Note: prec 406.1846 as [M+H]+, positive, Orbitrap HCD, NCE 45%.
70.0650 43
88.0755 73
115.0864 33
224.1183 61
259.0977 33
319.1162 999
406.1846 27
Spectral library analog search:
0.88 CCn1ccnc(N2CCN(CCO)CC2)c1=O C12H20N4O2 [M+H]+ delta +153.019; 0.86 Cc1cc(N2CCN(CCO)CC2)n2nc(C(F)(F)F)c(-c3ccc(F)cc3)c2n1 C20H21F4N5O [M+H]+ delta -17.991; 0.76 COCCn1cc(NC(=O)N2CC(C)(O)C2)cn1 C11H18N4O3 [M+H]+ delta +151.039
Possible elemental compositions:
C22H28FNO3S (-0.2 ppm), C14H24FN7O6 (+0.3 ppm), C20H22F3N5O (-0.8 ppm), C12H24ClF4N9 (-1.5 ppm), C16H34Cl2FN3OS (-2.6 ppm); 50 CHNOPSFCl formulas within 5 ppm
Candidate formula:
C20H22F3N5O
Fragment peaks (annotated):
319.1162 C16H14F3N4+, 88.0755 C4H10NO+, 70.0650 C4H8N+
Connectivity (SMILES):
c1cccc(-c2c(C(F)(F)F)nn3c(N4CCN(CCO)CC4)cc(C)nc23)c1
